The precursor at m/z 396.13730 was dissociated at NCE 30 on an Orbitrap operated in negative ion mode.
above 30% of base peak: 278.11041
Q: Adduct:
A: [M+HCOO]-
Q: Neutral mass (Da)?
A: 351.1394
Q: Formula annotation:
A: C17H19F2N3O3
Q: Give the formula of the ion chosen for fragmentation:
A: C18H20F2N3O5-
